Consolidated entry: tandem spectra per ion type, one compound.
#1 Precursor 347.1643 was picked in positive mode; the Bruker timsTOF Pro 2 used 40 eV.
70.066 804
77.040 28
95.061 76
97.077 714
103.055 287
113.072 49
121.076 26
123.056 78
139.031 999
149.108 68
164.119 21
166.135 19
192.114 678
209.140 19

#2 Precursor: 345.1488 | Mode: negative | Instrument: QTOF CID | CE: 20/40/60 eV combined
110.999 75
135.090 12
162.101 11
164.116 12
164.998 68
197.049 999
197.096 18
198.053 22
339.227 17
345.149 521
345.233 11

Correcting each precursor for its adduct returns 346.1570 from 347.1643 as [M+H]+, 346.1561 from 345.1488 as [M-H]-.
What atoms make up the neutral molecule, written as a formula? C18H23ClN4O
Q: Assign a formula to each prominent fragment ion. from the [M+H]+ precursor, 192.114 C10H14N3O+; 139.031 C8H8Cl+; 103.055 C8H7+; 97.077 C5H9N2+; 70.066 C4H8N+
Structure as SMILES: CC(NC(=O)N1CCCC1Cc1ccnn1C)c1ccc(Cl)cc1
